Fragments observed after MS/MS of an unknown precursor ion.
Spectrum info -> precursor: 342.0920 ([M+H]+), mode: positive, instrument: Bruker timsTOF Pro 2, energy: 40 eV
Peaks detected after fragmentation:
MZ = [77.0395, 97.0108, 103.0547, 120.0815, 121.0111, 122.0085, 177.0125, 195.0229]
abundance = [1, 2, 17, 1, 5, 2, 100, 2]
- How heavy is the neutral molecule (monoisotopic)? 341.0834
- Ion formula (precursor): C17H16N3O3S+
- Fragment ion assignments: 177.0125 C8H5N2OS+; 103.0547 C8H7+
- Which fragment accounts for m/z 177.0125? C8H5N2OS+
- Which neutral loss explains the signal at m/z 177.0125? C9H11NO2
- Neutral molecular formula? C17H15N3O3S
- What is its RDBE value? 12
- Which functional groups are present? carboxylic acid; amide; benzene ring; thiophene; pyrazole
- Translate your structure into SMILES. O=C(NCC(C(=O)O)c1ccccc1)c1cc(-c2cccs2)[nH]n1
